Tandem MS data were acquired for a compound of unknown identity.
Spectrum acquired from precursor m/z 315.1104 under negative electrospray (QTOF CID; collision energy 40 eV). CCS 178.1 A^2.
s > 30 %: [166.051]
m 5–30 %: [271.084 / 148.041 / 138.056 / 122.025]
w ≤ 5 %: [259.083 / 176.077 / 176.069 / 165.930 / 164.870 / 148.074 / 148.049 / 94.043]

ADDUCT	[M-H]-
FORMULA	C15H16N4O4
SMILES	CC(C(=O)Nc1cncnc1)N1C(=O)C2C3CCC(O3)C2C1=O
